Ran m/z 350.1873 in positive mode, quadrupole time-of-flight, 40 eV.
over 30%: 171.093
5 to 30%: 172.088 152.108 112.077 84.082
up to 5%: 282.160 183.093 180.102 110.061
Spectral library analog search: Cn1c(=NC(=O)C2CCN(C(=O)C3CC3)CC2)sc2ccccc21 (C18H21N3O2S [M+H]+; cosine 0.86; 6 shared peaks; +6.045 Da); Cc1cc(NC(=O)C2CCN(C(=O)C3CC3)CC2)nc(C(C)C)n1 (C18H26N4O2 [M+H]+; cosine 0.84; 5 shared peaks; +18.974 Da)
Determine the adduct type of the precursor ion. [M+H]+
Formula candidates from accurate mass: C18H24FN3O3 (-0.4 ppm), C12H25FN7O2P (+2.5 ppm), C21H23N3O2 (+2.9 ppm), C16H23F4N3O (+6.6 ppm); 38 CHNOPSFCl formulas within 10 ppm
What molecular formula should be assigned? C21H23N3O2
Can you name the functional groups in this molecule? amide; benzene ring; pyridine; piperidine
Candidate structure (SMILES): O=C(Nc1ccncc1-c1ccccc1)C1CCCN(C(=O)C2CC2)C1
